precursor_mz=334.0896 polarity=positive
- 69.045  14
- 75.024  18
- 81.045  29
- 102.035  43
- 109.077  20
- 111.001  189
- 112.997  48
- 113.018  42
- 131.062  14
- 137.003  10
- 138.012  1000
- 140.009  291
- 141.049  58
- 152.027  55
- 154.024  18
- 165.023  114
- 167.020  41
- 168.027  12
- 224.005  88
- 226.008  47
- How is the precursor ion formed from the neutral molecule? [M+H]+
- Composition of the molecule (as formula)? C15H16ClN5S
- Unsaturation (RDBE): 10
- functional_groups: thioether, benzene ring, imidazole, aryl chloride
- Assigned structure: Cn1c(SCCCn2ccnc2)nnc1-c1cccc(Cl)c1
- Instrument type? Bruker timsTOF Pro 2
- Energy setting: 60 eV
- CCS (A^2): 182.4
